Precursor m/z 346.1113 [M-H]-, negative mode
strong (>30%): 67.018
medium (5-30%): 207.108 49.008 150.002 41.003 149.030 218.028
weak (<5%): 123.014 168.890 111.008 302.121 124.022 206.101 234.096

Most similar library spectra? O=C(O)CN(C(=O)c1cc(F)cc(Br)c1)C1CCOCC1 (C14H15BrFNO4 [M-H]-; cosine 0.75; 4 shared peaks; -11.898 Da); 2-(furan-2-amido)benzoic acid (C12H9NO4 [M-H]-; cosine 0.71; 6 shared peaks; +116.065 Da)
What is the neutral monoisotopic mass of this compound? 347.1191
Best-fit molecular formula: C18H21NO4S
Precursor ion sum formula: C18H20NO4S-
Which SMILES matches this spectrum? CC(C)(C)C1CCc2c(sc(NC(=O)c3ccco3)c2C(=O)O)C1
Putative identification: CaCCinh-A01
Instrument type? Orbitrap ID-X
Which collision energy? NCE 60
